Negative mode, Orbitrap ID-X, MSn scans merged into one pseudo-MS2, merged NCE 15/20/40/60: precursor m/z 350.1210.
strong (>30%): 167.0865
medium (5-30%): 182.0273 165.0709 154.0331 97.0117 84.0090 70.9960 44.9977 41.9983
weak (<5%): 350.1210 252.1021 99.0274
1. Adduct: [M-H]-
2. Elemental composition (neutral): C21H21NO2S
3. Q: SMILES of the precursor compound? Cc1ccsc1C(O)CNC(=O)C(c1ccccc1)c1ccccc1
